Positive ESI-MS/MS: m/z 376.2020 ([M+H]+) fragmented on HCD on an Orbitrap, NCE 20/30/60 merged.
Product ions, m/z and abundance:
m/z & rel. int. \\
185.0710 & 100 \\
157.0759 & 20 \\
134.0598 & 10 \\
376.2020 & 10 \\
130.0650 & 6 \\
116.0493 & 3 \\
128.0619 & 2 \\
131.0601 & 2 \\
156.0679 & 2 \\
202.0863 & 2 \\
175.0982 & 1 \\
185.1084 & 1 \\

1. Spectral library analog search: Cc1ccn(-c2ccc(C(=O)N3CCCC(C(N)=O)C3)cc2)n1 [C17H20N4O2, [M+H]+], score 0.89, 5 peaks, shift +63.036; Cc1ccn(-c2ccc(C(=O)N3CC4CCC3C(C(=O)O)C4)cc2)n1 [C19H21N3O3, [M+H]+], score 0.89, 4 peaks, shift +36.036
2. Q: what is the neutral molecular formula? C23H25N3O2
3. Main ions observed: 185.0710 C11H9N2O+, 157.0759 C10H9N2+, 134.0598 C8H8NO+, 130.0650 C9H8N+
4. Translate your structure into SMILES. Cc1ccn(-c2ccc(C(=O)N3CCC(COc4ccccc4)CC3)cc2)n1
